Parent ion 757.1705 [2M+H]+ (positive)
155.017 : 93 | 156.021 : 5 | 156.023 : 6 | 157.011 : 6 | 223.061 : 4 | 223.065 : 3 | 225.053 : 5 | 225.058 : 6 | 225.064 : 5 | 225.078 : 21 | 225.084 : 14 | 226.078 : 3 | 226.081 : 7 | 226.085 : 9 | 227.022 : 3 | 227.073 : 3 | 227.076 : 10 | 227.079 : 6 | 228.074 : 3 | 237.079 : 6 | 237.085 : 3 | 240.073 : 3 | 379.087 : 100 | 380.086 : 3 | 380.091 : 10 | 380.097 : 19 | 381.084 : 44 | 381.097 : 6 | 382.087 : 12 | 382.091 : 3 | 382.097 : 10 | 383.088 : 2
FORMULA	C18H19ClN2O3S
PRECURSOR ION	C36H39Cl2N4O6S2+
FRAGMENTS	237.079 C12H14ClN2O+, 225.078 C11H14ClN2O+, 155.017 C7H7O2S+
SMILES	C(c1cc(C(=O)O)sc1C)N(C)C1CCN(c2ccccc2Cl)C1=O
NAME	4-({[1-(2-chlorophenyl)-2-oxopyrrolidin-3-yl](methyl)amino}methyl)-5-methylthiophene-2-carboxylic acid
INSTRUMENT	Bruker timsTOF Pro 2
COLLISION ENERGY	40 eV
CCS	255.9
